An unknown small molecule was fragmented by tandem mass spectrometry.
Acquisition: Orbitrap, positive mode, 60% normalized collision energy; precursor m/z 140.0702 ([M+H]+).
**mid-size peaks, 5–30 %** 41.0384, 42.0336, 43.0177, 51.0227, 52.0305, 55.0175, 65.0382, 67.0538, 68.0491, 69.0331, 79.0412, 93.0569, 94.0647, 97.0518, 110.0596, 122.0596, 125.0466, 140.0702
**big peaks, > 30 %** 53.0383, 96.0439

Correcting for [M+H]+, the parent compound comes out at 140.0702 - 1.0073 = 139.0629 Da.
At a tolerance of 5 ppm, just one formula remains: C7H9NO2, with -2.9 ppm error and an RDBE of 4.
Subformula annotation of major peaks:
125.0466 C6H7NO2+, loss of a methyl radical (CH3)
110.0596 C6H8NO+, loss of formaldehyde (CH2O)
97.0518 C5H7NO+, loss of C2H3O
96.0439 C5H6NO+, loss of C2H4O
94.0647 C6H8N+, loss of CH2O2
Class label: Pyridines and derivatives / Methylpyridines
What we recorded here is deferiprone, with formula C7H9NO2 and SMILES Cc1c(O)c(=O)ccn1C.
